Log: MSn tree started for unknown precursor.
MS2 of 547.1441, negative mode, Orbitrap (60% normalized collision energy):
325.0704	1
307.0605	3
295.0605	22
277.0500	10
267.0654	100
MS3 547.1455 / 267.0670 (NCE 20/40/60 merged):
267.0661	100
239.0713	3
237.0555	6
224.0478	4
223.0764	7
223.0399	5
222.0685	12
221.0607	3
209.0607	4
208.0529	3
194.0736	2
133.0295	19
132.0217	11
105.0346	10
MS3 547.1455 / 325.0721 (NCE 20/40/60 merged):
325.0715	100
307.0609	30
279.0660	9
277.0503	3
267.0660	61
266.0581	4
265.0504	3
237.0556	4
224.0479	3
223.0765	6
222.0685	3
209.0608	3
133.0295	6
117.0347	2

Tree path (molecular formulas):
C26H27O13-, minus C10H16O9 gives C16H11O4-
C26H27O13-, minus C8H14O7 gives C18H13O6-
ADDUCT	[M-H]-
FORMULA	C26H28O13
CLASS	Isoflavonoids
NAME	Puerarin 6''-O-xyloside
SMILES	O=c1c(-c2ccc(O)cc2)coc2c(C3OC(COC4OCC(O)C(O)C4O)C(O)C(O)C3O)c(O)ccc12
